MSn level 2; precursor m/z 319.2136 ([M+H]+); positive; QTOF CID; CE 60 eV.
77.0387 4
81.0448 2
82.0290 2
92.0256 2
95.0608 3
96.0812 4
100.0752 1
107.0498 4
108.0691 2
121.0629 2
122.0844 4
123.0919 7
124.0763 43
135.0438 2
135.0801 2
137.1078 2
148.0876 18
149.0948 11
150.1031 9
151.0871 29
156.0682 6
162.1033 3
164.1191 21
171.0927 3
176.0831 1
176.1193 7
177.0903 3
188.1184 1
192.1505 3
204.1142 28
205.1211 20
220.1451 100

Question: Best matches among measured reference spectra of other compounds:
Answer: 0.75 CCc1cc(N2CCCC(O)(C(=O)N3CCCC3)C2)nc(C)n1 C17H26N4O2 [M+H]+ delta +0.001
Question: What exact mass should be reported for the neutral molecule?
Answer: 318.2056
Question: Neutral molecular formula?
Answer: C17H26N4O2
Question: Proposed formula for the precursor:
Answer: C17H27N4O2+
Question: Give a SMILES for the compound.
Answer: CC(C)c1nccc(N2CCCC(O)(C(=O)N3CCCC3)C2)n1
